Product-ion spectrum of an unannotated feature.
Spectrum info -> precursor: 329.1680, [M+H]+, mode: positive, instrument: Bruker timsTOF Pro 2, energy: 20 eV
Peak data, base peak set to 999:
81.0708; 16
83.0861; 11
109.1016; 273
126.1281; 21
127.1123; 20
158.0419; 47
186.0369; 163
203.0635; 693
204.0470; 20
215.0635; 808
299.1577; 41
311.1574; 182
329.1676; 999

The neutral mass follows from [M+H]+ as 329.1680 - 1.0073 = 328.1607 Da.
Only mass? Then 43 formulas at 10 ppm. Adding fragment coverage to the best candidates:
C9H22F2N8OS +0.6 ppm, 96%
C16H22F2N2O3 +2.7 ppm, 99%
C21H25ClO +4.1 ppm, 88%
C20H25O2P +4.6 ppm, 88%
C16H22F2N2O3 explains the most fragment signal, so it is taken as the formula (+2.7 ppm, 6 rings plus double bonds).
Diagnostic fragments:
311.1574 C16H21F2N2O2+, loss of water (H2O)
215.0635 C9H9F2N2O2+, loss of C7H14O
203.0635 C8H9F2N2O2+, loss of C8H14O
186.0369 C8H6F2NO2+, loss of C8H17NO
109.1016 C8H13+, loss of C8H10F2N2O3
Substructures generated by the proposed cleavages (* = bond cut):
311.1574 *CCC(CCNC(=O)c1cccc(OCC(F)F)n1)CC(*)C
215.0635 *CNC(=O)c1cccc(OCC(F)F)n1
203.0635 *NC(=O)c1cccc(OCC(F)F)n1
186.0369 *C(=O)c1cccc(OCC(F)F)n1
Taken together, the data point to CC1CC(CCNC(=O)c2cccc(OCC(F)F)n2)CCO1 (C16H22F2N2O3).
